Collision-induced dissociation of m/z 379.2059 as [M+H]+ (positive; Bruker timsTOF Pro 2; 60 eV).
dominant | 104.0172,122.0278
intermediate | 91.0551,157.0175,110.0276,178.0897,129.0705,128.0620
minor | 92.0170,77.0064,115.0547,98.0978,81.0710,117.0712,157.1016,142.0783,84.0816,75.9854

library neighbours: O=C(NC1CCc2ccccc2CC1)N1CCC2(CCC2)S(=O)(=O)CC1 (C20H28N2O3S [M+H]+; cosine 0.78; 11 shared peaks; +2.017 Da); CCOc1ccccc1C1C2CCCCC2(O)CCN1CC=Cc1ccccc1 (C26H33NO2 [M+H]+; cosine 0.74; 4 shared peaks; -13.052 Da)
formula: C20H30N2O3S
diagnostic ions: 91.0551 = benzyl/tropylium
smiles: CC1(C)CCN(C(=O)NCC2CCCC2c2ccccc2)CCS1(=O)=O
